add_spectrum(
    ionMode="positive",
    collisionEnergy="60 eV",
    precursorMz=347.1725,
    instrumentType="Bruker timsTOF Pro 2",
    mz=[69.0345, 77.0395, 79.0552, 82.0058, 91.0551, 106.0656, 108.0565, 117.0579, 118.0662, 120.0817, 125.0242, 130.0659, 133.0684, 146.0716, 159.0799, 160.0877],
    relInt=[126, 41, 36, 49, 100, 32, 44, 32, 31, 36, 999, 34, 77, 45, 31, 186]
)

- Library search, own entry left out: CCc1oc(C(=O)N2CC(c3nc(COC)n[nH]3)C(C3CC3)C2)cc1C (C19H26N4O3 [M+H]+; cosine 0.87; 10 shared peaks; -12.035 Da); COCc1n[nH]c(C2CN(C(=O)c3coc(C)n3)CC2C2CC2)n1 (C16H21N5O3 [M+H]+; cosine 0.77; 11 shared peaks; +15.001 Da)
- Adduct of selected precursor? [M+H]+
- What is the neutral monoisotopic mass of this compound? 346.1641
- Formulas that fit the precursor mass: C15H27FN4S2 (-2.6 ppm), C17H22N4O4 (+3.2 ppm), C14H26ClF3N2O2 (+5.0 ppm); 54 CHNOPSFCl formulas within 10 ppm
- What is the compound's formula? C17H22N4O4
- Ring/double-bond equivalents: 9
- Annotation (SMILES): COCc1n[nH]c(C2CN(C(=O)c3ccc(OC)o3)CC2C2CC2)n1
